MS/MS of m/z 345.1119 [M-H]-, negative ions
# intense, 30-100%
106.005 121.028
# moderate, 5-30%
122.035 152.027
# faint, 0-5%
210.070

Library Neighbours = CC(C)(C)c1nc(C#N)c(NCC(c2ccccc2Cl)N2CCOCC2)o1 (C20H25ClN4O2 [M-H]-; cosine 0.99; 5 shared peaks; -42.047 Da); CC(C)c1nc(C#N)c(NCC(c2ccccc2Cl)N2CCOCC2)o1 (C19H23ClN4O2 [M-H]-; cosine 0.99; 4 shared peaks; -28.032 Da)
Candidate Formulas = C17H27ClOS2 (0.0 ppm), C17H19ClN4O2 (-1.4 ppm), C20H23ClOS (+9.7 ppm), C26H15F (+9.8 ppm); 87 CHNOPSFCl formulas within 10 ppm
Formula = C17H19ClN4O2
Name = 5-{[2-(2-chlorophenyl)-2-(morpholin-4-yl)ethyl]amino}-2-methyl-1,3-oxazole-4-carbonitrile
Smiles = C1COCCN1C(CNc1oc(C)nc1C#N)c1ccccc1Cl
Instrument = Bruker timsTOF Pro 2
Collision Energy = 40 eV
Ccs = 184.5
